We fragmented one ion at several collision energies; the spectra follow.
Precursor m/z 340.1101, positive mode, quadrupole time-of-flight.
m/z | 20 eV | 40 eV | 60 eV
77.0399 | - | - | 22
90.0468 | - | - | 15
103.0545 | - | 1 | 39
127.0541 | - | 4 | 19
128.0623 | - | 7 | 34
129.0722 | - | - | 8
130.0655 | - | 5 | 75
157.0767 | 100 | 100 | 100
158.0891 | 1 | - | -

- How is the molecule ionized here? [M+H]+
- Assign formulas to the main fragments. 157.0767 C10H9N2+, 90.0468 C7H6+, 77.0399 C6H5+
- Provide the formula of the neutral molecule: C18H17N3O2S
- Tentative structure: c1(CS(=O)CC(=O)Nc2ccccc2)ccc(-n2cccn2)cc1
